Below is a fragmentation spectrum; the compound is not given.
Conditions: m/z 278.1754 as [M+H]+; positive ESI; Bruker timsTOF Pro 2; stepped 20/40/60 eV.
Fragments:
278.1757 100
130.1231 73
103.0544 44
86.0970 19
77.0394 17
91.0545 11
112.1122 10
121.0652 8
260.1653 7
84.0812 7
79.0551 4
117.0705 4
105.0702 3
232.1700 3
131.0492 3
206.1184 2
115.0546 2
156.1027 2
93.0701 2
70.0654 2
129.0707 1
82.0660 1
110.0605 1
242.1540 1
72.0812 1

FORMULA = C16H23NO3
SMILES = CC1(C)CN(C(=O)C(O)Cc2ccccc2)CCCO1
